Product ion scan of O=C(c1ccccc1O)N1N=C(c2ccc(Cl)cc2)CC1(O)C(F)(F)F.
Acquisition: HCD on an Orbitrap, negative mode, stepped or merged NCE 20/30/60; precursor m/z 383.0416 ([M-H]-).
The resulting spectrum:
|MZ|RelativeIntensity (%)|
|---:|---:|
|41.9979|14|
|68.9950|32|
|93.0337|43|
|118.0288|17|
|136.0393|19|
|137.0232|77|
|193.0158|100|
|196.9958|9|
|245.0079|79|
|295.0259|18|
|365.0287|9|
|383.0391|46|
